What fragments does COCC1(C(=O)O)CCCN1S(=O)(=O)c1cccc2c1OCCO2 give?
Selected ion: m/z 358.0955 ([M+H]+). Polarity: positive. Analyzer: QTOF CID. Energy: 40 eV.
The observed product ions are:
80.0493 (6%) "C5H6N+"
82.0648 (21%) "C5H8N+"
85.0648 (4%) "C5H9O+"
98.0601 (5%) "C5H8NO+"
107.0129 (87%) "C6H3O2+"
112.0758 (18%) "C6H10NO+"
114.0915 (60%) "C6H12NO+"
128.0705 (4%) "C6H10NO2+"
135.0443 (100%) "C8H7O2+"
183.0113 (11%) "C8H7O3S+"
199.0068 (21%) "C8H7O4S+"
CCS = 166.9
